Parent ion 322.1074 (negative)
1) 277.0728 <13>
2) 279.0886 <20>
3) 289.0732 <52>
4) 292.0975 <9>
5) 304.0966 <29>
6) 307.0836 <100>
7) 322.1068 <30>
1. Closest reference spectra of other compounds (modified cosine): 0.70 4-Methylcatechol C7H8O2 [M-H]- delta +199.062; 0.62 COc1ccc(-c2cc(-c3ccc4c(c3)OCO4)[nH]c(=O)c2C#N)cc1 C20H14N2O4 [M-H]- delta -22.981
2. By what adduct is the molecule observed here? [M]-
3. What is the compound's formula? C19H16NO4+
4. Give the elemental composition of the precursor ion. C19H16NO4-
5. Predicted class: Protoberberine alkaloids and derivatives
6. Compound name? Groenlandicine
7. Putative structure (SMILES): c12ccc3c(c1c[n+]1c(c2)-c2cc(OC)c(O)cc2CC1)OCO3
8. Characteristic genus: Coptis
9. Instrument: Orbitrap ID-X
10. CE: NCE 30
